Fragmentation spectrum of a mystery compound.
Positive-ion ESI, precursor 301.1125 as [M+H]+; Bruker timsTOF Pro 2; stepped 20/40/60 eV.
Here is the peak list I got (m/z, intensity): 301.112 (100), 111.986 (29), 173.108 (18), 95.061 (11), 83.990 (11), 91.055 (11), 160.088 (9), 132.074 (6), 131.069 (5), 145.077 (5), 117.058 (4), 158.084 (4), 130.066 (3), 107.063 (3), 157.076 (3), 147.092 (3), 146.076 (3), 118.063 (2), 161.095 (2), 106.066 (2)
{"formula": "C15H16N4OS", "smiles": "Cn1nccc1C1=CC2CCC(C1)N2C(=O)c1ccsn1"}
